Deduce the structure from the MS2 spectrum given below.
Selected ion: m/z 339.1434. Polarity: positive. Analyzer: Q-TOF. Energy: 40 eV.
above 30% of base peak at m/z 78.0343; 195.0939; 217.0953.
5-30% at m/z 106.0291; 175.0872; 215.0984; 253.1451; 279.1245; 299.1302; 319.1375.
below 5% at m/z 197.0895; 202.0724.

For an [M+H]+ ion, the uncharged species has mass 339.1434 - 1.0073 = 338.1361 Da.
Accurate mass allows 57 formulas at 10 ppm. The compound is C16H17F3N4O (+2.0 ppm, 9 rings plus double bonds).
Breaking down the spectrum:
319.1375 C16H17F2N4O+, loss of hydrogen fluoride (FH)
299.1302 C16H16FN4O+, loss of F2H2
253.1451 C15H17N4+, loss of CHF3O
217.0953 C10H12F3N2+, loss of C6H6N2O
175.0872 C10H11N2O+, loss of C6H7F3N2
106.0291 C6H4NO+, loss of C10H14F3N3
78.0343 C5H4N+, loss of C11H14F3N3O
Observed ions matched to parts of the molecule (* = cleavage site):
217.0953 *CCCC(C*)c1nc(C(F)(F)F)cn1C
175.0872 *CCCN(C*)C(=O)c1ccccn1
106.0291 *C(=O)c1ccccn1
78.0343 *c1ccccn1
In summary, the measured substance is Cn1cc(C(F)(F)F)nc1C1CCCN(C(=O)c2ccccn2)C1, of composition C16H17F3N4O.
Stereo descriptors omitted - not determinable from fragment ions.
